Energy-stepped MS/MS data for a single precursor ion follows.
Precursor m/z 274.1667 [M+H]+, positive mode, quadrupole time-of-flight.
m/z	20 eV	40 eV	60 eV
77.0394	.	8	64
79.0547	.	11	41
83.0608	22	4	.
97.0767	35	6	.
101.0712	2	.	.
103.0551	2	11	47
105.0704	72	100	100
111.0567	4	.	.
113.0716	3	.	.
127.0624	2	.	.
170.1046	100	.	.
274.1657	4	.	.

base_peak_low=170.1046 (C6H12N5O+); base_peak_high=105.0704 (C8H9+)
Fragment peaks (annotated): 170.1046 C6H12N5O+, 105.0704 C8H9+, 103.0551 C8H7+, 79.0547 C6H7+, 77.0394 C6H5+
Determine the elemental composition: C14H19N5O
Assigned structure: CC(c1ccccc1)N(C)Cc1cn(CC(N)=O)nn1
